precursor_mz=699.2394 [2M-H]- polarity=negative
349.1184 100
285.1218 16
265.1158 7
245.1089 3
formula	C18H17F3N2O2
smiles	O=C(O)c1cccc(CNc2ccc3c(c2)CN(CC(F)(F)F)C3)c1
instrument	Bruker timsTOF Pro 2
collision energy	20/40/60 eV combined
ccs	250.9
